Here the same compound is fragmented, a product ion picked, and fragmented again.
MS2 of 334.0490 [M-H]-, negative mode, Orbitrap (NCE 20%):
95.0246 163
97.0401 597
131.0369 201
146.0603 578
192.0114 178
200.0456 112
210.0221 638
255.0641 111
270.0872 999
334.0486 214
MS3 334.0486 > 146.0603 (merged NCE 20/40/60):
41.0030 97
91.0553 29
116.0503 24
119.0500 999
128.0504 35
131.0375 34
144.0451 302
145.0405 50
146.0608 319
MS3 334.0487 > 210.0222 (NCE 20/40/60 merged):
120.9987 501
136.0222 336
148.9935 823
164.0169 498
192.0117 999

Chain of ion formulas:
C14H12N3O5S- -(C5H4N2O4S)-> C9H8NO-
C14H12N3O5S- -(C5H4N2O2)-> C9H8NO3S-
Question: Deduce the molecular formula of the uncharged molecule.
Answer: C14H13N3O5S
Question: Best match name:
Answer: isoxicam
Question: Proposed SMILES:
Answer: Cc1cc(NC(=O)C2=C(O)c3ccccc3S(=O)(=O)N2C)no1
